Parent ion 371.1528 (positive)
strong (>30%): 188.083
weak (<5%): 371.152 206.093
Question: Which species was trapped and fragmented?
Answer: [M+H]+
Question: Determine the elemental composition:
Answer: C19H19FN4O3
Question: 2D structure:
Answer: Cc1cc(C)n2nc(C)c(C(=O)NCC(C(=O)O)c3ccc(F)cc3)c2n1
Question: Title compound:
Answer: 2-(4-fluorophenyl)-3-({2,5,7-trimethylpyrazolo[1,5-a]pyrimidin-3-yl}formamido)propanoic acid
Question: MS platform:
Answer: Bruker timsTOF Pro 2
Question: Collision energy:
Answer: 20 eV
